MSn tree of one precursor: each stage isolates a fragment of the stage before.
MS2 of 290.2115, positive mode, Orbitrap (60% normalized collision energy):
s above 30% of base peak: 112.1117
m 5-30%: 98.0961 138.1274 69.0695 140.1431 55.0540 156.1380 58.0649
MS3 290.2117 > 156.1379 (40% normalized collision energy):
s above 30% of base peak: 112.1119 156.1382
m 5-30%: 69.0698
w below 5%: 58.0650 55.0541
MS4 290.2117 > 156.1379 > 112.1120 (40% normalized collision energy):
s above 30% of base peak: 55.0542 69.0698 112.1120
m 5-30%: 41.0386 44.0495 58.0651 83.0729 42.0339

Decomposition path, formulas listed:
C18H28NO2+ -(C9H10O)-> C9H18NO+ -(C2H4O)-> C7H14N+
Adduct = [M+H]+
Formula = C18H27NO2
Smiles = CC1CCCN(CC(O)COc2ccc3c(c2)CCC3)C1
